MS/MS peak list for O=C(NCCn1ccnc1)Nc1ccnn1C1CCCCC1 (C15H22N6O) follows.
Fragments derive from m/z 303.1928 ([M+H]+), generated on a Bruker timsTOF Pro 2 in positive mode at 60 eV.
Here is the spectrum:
**+++ [> 30 %]** 82.040 [C3H4N3+], 109.051 [C4H5N4+], 110.035 [C4H4N3O+], 153.077 [C6H9N4O+]
**++ [5–30 %]** 69.045 [C3H5N2+], 70.029 [C3H4NO+], 84.056 [C3H6N3+], 110.072 [C5H8N3+], 138.067 [C6H8N3O+]
**+ [≤ 5 %]** 81.045 [C4H5N2+], 83.086 [C6H11+], 87.056 [C3H7N2O+], 108.055 [C5H6N3+]
